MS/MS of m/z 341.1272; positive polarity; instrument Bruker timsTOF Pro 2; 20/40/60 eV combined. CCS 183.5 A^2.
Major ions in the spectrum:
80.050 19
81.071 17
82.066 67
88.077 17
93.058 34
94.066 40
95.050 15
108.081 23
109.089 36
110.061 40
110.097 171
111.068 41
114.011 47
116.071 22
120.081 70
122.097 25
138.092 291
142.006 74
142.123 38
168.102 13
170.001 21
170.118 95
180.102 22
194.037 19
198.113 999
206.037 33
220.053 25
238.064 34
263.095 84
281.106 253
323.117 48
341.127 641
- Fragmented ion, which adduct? [M+H]+
- Neutral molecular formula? C16H21ClN2O4
- Translate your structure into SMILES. COC(=O)C(C)N1CCC(C(=O)Nc2cc(Cl)ccc2O)CC1
- Library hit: methyl 2-{4-[(5-chloro-2-hydroxyphenyl)carbamoyl]piperidin-1-yl}propanoate
